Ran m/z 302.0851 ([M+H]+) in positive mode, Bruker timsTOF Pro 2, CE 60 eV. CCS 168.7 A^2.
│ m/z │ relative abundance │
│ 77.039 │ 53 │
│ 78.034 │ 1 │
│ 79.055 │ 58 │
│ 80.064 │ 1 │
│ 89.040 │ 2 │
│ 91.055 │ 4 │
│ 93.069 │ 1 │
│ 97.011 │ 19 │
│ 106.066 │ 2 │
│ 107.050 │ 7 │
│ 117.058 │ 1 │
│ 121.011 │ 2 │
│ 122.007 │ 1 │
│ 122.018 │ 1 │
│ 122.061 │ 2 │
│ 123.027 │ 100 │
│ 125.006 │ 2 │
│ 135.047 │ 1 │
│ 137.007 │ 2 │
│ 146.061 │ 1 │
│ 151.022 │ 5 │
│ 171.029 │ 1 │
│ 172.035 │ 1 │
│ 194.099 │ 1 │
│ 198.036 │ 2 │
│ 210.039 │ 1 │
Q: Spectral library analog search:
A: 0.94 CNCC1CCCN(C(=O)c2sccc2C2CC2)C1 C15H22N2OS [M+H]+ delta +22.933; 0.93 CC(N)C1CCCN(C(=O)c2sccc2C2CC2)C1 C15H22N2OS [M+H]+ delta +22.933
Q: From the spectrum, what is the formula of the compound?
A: C16H15NO3S
Q: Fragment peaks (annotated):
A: 123.027 C7H7S+, 79.055 C6H7+, 77.039 C6H5+
Q: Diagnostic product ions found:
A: 77.039 = phenyl
Q: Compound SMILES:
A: c1cc(C2CC2)c(C(=O)Nc2cc(C(=O)O)ccc2C)s1
